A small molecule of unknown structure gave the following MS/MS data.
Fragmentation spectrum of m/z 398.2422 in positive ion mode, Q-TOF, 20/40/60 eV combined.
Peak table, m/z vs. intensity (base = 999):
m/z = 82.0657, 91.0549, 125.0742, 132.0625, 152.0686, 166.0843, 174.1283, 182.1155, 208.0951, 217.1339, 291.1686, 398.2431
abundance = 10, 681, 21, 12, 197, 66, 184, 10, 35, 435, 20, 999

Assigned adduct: [M+H]+. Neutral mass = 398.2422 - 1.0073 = 397.2349 Da.
Mass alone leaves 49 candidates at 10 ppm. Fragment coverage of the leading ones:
C16H28FN9O2 -0.2 ppm, 98%
C21H30F3N3O +2.1 ppm, 99%
C19H27N9O +2.7 ppm, 98%
C16H31N9OS -5.8 ppm, 99%
Explained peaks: C21H30F3N3O ties C16H31N9OS. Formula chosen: C21H30F3N3O (+2.1 ppm, RDBE 7).
The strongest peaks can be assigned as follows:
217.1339 C13H17N2O+, loss of C8H14F3N
208.0951 C9H13F3NO+, loss of C12H18N2
166.0843 C7H11F3N+, loss of C14H20N2O
152.0686 C6H9F3N+, loss of C15H22N2O
Q: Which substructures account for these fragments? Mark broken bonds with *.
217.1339 *C(=O)NC1CCN(Cc2ccccc2)CC1
208.0951 *C(=O)N1CCC(C(F)(F)F)C(C)(C)C1
Verdict: CC1(C)CN(C(=O)NC2CCN(Cc3ccccc3)CC2)CCC1C(F)(F)F (formula C21H30F3N3O).
